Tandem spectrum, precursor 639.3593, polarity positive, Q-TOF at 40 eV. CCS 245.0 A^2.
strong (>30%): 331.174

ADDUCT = [2M+Na]+
NEUTRAL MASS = 308.1848
FORMULA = C15H24N4O3
PRECURSOR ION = C30H48N8NaO6+
